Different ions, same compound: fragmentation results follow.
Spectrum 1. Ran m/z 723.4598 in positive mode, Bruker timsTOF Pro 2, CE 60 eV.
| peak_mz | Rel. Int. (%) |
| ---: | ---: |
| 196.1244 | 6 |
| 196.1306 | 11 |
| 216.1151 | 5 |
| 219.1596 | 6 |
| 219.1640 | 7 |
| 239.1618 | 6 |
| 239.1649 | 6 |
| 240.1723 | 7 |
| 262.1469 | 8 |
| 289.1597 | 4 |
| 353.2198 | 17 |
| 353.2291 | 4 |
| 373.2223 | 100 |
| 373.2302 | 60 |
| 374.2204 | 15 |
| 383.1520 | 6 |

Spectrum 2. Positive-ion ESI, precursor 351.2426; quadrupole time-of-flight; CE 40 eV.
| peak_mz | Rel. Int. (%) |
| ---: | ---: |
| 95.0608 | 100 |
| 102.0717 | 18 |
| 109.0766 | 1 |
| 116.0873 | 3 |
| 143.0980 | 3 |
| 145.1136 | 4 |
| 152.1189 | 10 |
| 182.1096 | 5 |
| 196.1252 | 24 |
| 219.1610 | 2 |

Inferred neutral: 350.2353 from 723.4598 as [2M+Na]+, 350.2353 from 351.2426 as [M+H]+
Q: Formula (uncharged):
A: C16H27FN8
Q: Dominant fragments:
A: from the [2M+Na]+ precursor, 373.2223 C16H27FN8Na+, 219.1596 C12H19N4+, 196.1244 C10H15FN3+
Q: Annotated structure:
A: CCCn1nnnc1CN(C)CC1CC(F)CN1Cc1ccnn1C
